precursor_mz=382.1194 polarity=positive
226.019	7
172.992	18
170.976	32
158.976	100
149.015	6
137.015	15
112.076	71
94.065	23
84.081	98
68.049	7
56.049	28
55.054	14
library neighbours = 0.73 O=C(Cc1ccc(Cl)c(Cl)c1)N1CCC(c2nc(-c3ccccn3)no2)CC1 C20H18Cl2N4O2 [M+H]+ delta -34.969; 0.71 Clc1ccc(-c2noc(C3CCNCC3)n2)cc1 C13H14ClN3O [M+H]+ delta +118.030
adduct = [M+H]+
neutral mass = 381.1123
candidate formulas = C17H21Cl2N5O (-0.5 ppm), C17H20ClF4NO2 (+0.7 ppm), C15H17ClFN7O2 (+1.3 ppm), C11H22ClF2N3O7 (+1.8 ppm), C22H20ClNO3 (-2.7 ppm); 68 CHNOPSFCl formulas within 5 ppm
formula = C17H21Cl2N5O
fragments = 158.976 C7H5Cl2+; 112.076 C6H10NO+; 84.081 C5H10N+
groups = amide, secondary amine, benzene ring, piperidine, aryl chloride
smiles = n1(CCc2cc(Cl)ccc2Cl)cc(CNC(=O)C2CCNCC2)nn1
instrument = Orbitrap ID-X
collision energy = 60% (normalized)
